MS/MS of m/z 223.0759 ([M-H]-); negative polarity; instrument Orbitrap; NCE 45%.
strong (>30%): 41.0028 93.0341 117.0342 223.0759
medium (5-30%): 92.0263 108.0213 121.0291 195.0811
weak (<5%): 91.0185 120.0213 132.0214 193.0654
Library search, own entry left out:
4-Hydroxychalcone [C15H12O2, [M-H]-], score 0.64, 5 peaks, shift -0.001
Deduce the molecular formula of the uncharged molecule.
C15H12O2
Elucidated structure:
O=C(C=Cc1ccccc1)c1ccc(O)cc1
Substance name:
4'-Hydroxychalcone
